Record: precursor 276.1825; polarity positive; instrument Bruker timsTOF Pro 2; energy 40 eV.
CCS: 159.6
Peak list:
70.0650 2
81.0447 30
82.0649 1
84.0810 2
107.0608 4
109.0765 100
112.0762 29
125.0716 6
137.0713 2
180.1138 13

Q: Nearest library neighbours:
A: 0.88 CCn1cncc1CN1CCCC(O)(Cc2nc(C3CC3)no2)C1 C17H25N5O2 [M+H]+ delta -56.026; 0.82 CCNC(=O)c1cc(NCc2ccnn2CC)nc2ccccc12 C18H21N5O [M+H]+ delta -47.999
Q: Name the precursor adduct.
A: [M+H]+
Q: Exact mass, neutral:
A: 275.1746
Q: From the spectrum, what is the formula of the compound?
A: C14H21N5O
Q: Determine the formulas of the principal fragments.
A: 112.0762 C6H10NO+; 109.0765 C6H9N2+; 81.0447 C4H5N2+
Q: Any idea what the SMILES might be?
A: CCn1ccnc1CN1CCOC(Cn2cccn2)C1
Q: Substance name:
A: 4-[(1-ethyl-1H-imidazol-2-yl)methyl]-2-[(1H-pyrazol-1-yl)methyl]morpholine
